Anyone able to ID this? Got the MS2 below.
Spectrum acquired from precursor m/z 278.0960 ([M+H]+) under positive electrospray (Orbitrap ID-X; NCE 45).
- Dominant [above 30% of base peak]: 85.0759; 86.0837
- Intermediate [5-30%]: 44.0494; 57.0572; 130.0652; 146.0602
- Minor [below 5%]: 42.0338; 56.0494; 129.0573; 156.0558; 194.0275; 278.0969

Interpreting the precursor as [M+H]+ gives M = 278.0960 - 1.0073, i.e. 277.0887 Da.
Formula: C13H15N3O2S, +0.8 ppm, RDBE 8 (one of 15 candidates at 5 ppm).
Key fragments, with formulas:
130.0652 C9H8N+, loss of C4H8N2O2S
86.0837 C4H10N2+, loss of C9H6NO2S
85.0759 C4H9N2+, loss of C9H7NO2S
57.0572 C3H7N+, loss of C10H9N2O2S
56.0494 C3H6N+, loss of C10H10N2O2S
44.0494 C2H6N+, loss of C11H10N2O2S
Substructure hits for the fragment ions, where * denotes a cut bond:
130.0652 *c1cccc2cnccc12
86.0837 *N1CCNCC1
85.0759 *N1CCNCC1
So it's O=S(=O)(c1cccc2cnccc12)N1CCNCC1, which fits C13H15N3O2S.
Some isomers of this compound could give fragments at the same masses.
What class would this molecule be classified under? Organoheterocyclic compounds / Isoquinolines and derivatives
